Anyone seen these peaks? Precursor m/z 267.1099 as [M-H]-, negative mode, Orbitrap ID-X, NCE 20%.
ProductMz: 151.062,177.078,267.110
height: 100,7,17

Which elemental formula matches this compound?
C11H16N4O4
Resolved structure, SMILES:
O1C(CO)C(O)CC1n1cnc2c1NC=NCC2O
Compound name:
pentostatin
Has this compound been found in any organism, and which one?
Streptomyces antibioticus, Aspergillus nidulans
